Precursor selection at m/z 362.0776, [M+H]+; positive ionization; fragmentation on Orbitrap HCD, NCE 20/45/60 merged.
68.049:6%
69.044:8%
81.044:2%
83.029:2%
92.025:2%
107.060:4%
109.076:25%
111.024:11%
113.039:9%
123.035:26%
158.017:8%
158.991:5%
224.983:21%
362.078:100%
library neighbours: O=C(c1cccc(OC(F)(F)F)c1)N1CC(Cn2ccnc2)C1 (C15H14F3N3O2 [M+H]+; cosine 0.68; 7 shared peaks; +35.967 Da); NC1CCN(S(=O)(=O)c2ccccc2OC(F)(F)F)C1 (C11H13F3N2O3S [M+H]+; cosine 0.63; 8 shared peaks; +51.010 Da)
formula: C14H14F3N3O3S
precursor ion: C14H15F3N3O3S+
fragments: 224.983 C7H4F3O3S+, 109.076 C6H9N2+, 69.044 C3H5N2+
groups: sulfonamide; benzene ring; imidazole; trifluoromethyl
name: 1-({1-[2-(trifluoromethoxy)benzenesulfonyl]azetidin-3-yl}methyl)-1H-imidazole
smiles: O=S(=O)(c1ccccc1OC(F)(F)F)N1CC(Cn2ccnc2)C1
